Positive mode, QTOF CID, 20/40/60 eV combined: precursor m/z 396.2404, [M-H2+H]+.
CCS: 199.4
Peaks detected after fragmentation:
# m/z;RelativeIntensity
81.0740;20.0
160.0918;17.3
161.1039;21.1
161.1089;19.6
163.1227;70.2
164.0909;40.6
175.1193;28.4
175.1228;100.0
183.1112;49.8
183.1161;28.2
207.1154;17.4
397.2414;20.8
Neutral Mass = 397.2478
Precursor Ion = C22H30N5O2+
Fragments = 175.1228 C11H15N2+, 163.1227 C10H15N2+, 161.1089 C10H13N2+
Formula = C22H31N5O2
Rdbe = 10
Groups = amide, pyridine, pyrrolidine, pyrazole
Smiles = CCn1nc2c(c1C(=O)NCc1ccc(C)nc1N1CCCC1)CC(C)OC2C
